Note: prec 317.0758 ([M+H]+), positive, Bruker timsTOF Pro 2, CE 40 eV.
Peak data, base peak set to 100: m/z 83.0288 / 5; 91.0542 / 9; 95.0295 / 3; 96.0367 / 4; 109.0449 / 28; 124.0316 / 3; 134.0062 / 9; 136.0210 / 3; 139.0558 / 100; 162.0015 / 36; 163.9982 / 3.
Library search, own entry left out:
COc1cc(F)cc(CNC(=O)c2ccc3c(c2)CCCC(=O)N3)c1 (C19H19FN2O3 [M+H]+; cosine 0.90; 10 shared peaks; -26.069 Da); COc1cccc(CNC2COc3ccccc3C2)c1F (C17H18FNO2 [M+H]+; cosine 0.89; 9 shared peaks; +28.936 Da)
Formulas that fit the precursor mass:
C16H13FN2O2S (+1.1 ppm), C13H14F2N2O3S (-2.5 ppm), C21H10F2O (-4.6 ppm), C10H13ClF4N4O (-9.1 ppm); 74 CHNOPSFCl formulas within 10 ppm
Identify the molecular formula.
C16H13FN2O2S
Which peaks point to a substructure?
109.0449 = fluorobenzyl, 91.0542 = benzyl/tropylium
2D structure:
COc1cc(F)cc(CNC(=O)c2ccc3ncsc3c2)c1
